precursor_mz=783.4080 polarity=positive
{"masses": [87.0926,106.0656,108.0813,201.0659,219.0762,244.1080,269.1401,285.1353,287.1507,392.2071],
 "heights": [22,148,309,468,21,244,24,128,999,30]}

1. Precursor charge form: [2M+H]+
2. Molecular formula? C22H25N5O2
3. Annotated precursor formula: C44H51N10O4+
4. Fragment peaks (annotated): 287.1507 C15H19N4O2+, 285.1353 C15H17N4O2+, 244.1080 C13H14N3O2+, 201.0659 C11H9N2O2+, 108.0813 C7H10N+, 106.0656 C7H8N+
5. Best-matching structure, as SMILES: COc1ccccc1-c1cc(C(=O)N2CCN(C(C)c3cccnc3)CC2)[nH]n1
6. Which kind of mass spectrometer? Bruker timsTOF Pro 2
7. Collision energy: 60 eV
8. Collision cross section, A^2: 272.6
